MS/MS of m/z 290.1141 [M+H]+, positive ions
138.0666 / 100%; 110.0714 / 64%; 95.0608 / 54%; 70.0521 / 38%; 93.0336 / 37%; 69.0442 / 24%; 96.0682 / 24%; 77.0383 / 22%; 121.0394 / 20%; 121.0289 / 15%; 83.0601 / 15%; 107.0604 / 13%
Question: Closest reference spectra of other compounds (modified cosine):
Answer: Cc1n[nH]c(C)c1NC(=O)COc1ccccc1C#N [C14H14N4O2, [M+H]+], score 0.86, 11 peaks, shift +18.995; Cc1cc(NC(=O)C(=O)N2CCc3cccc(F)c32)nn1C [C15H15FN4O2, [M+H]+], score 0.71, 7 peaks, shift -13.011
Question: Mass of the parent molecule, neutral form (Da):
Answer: 289.1063
Question: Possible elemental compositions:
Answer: C14H15N3O4 (+2.0 ppm), C11H19ClF3NO2 (+4.1 ppm), C9H21F2N3OS2 (-8.9 ppm), C14H16ClN5 (-9.0 ppm); 33 CHNOPSFCl formulas within 10 ppm
Question: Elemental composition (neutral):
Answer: C14H15N3O4
Question: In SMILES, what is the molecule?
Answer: Cc1n[nH]c(C)c1NC(=O)COc1cccc(C(=O)O)c1
Question: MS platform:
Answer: Bruker timsTOF Pro 2
Question: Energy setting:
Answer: 60 eV
Question: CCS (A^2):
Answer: 172.2
